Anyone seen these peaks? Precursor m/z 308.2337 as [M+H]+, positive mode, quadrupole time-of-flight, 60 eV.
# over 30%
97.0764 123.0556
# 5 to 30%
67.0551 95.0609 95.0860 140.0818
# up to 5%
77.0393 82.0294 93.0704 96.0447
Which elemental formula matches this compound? C17H29N3O2. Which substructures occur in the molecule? amide; alcohol; pyrazole. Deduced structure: Cc1nn(C(C)(C)C)c(C)c1C(=O)NC1CCC(CO)CC1. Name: 1-tert-butyl-3,5-dimethyl-N-[(1r,4r)-4-(hydroxymethyl)cyclohexyl]-1H-pyrazole-4-carboxamide.
